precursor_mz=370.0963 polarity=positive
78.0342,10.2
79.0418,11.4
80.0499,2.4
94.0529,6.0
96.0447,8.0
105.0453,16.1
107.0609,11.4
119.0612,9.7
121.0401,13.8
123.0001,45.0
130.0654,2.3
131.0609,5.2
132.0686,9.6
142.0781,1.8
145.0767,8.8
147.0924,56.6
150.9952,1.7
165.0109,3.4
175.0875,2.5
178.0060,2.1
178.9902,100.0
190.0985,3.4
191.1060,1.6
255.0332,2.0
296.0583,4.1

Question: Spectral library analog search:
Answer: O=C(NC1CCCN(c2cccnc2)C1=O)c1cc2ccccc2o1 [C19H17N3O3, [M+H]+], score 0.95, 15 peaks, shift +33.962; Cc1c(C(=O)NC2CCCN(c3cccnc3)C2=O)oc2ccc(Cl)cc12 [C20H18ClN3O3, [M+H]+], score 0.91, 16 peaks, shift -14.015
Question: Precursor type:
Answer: [M+H]+
Question: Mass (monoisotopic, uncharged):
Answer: 369.0880
Question: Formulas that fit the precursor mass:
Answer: C19H16ClN3O3 (+2.7 ppm), C14H25Cl2N3S2 (+6.3 ppm), C10H23ClF2N3O3PS (+9.7 ppm); 129 CHNOPSFCl formulas within 10 ppm
Question: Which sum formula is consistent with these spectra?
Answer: C19H16ClN3O3
Question: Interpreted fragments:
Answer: 178.9902 C9H4ClO2+, 147.0924 C9H11N2+, 123.0001 C7H4Cl+, 121.0401 C6H5N2O+, 105.0453 C6H5N2+
Question: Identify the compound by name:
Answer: 5-chloro-N-[2-oxo-1-(pyridin-3-yl)piperidin-3-yl]-1-benzofuran-2-carboxamide
Question: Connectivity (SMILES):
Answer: O=C(NC1CCCN(c2cccnc2)C1=O)c1cc2cc(Cl)ccc2o1
Question: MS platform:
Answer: Bruker timsTOF Pro 2
Question: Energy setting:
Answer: 60 eV
Question: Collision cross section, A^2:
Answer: 195.5
